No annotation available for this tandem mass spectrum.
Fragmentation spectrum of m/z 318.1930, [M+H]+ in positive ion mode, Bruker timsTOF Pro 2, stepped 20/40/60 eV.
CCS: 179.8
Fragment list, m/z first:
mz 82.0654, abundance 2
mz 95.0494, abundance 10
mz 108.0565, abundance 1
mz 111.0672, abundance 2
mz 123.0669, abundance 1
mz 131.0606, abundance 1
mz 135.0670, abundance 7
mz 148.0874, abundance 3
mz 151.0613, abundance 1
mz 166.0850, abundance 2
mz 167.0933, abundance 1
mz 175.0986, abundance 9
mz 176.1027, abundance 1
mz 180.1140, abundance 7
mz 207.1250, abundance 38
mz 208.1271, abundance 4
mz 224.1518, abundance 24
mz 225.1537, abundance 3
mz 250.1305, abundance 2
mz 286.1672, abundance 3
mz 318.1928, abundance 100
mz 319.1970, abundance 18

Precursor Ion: C16H24N5O2+
Fragments: 286.1672 C15H20N5O+, 224.1518 C10H18N5O+, 207.1250 C10H15N4O+, 180.1140 C9H14N3O+, 175.0986 C9H11N4+, 135.0670 C6H7N4+, 95.0494 C6H7O+
Formula: C16H23N5O2
Rdbe: 8
Name: N-{[(2R,4R)-1-(6-aminopyrimidin-4-yl)-4-methoxypyrrolidin-2-yl]methyl}-2-cyclobutylideneacetamide
Smiles: COC1CC(CNC(=O)C=C2CCC2)N(c2cc(N)ncn2)C1
